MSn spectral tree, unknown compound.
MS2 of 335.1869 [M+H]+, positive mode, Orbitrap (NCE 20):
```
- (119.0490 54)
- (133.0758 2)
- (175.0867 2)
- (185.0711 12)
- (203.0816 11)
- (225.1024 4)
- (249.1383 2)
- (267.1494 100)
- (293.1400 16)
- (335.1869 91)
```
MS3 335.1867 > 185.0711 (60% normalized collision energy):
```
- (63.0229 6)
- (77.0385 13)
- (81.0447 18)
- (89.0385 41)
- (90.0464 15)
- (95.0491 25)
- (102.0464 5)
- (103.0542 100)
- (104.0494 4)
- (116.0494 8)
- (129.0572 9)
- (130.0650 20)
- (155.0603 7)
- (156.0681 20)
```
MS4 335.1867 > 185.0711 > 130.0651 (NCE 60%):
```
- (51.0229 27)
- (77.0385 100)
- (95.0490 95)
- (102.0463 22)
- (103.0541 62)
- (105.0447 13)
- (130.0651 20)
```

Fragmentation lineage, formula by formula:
C20H23N4O+ -(C9H14N2)-> C11H9N2O+ -(C2HNO)-> C9H8N+
FORMULA	C20H22N4O
SMILES	C(c1cccc(C(=O)N(Cc2ccccn2)C(C)C)c1)n1ccnc1
NAME	3-[(1H-imidazol-1-yl)methyl]-N-(propan-2-yl)-N-[(pyridin-2-yl)methyl]benzamide
